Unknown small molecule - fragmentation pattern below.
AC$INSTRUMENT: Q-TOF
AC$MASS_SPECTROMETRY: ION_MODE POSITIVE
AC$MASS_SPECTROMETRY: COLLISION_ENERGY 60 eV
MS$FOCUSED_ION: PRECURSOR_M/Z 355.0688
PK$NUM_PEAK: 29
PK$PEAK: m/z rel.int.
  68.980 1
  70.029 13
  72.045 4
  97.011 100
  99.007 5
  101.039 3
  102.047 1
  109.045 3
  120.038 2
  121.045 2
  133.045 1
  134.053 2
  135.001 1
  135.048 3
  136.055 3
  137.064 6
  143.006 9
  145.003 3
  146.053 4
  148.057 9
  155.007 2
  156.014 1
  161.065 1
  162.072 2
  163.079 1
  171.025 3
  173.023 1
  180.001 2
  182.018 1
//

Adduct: [M+H]+
Formula: C16H16ClFN2O2S
Groups: urea; benzene ring; morpholine; thiophene; aryl fluoride; aryl chloride
Smiles: O=C(NCc1cccs1)N1CCOC(c2ccc(F)c(Cl)c2)C1
